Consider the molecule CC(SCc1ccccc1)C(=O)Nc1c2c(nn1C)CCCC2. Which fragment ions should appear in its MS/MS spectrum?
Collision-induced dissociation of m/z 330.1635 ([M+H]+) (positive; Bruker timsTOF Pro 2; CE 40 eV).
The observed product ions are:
330.164 5 C18H24N3OS+
206.130 3 C11H16N3O+
178.135 100 C10H16N3+
178.098 35 C9H12N3O+
152.119 77 C8H14N3+
150.103 9 C8H12N3+
136.090 7
135.092 10 C8H11N2+
121.077 2 C7H9N2+
117.071 3
110.072 4 C5H8N3+
91.054 31 C7H7+
CCS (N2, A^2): 176.4
